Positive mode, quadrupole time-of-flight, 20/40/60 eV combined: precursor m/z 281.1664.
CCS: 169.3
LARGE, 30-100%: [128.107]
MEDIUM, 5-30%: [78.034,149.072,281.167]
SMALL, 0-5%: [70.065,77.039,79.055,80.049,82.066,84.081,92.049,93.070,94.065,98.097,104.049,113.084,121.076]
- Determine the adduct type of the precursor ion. [M+H]+
- From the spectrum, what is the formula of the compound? C15H21FN2O2
- Top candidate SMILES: Fc1cc(NC(=O)C(C)N2CCOC(C)C2)ccc1C
